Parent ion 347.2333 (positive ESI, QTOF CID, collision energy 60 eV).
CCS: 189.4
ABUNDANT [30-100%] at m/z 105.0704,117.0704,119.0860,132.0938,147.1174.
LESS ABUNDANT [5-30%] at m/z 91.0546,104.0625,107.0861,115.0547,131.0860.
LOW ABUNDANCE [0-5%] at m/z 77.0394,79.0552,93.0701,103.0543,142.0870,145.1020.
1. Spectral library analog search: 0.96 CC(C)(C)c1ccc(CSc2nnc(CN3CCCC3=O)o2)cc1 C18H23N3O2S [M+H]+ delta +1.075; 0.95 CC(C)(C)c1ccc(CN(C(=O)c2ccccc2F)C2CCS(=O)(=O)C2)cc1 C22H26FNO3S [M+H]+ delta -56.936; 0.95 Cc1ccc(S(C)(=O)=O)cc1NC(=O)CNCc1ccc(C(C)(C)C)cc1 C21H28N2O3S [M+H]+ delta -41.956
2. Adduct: [M+H]+
3. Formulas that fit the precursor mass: C20H30N2O3 (+1.1 ppm), C18H27FN6 (-6.1 ppm), C20H30F4 (-6.8 ppm); 18 CHNOPSFCl formulas within 10 ppm
4. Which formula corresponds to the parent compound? C20H30N2O3
5. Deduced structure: CC(C)(C)c1ccc(CN(C)CC(=O)N2CCC(C(=O)O)CC2)cc1
6. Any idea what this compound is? 1-(2-{[(4-tert-butylphenyl)methyl](methyl)amino}acetyl)piperidine-4-carboxylic acid
